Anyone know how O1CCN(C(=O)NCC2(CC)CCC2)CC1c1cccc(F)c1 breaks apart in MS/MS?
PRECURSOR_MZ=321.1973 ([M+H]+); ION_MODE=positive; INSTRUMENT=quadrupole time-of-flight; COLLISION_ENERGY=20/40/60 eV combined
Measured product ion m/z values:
mz:91.055 int:3 / mz:101.039 int:2 / mz:103.055 int:4 / mz:109.045 int:10 / mz:118.066 int:4 / mz:121.045 int:3 / mz:123.061 int:4 / mz:127.055 int:3 / mz:135.055 int:5 / mz:136.057 int:7 / mz:137.066 int:7 / mz:138.072 int:8 / mz:146.053 int:4 / mz:147.061 int:5 / mz:148.057 int:4 / mz:149.064 int:3 / mz:164.088 int:11 / mz:182.099 int:100 / mz:225.104 int:5 / mz:321.198 int:35
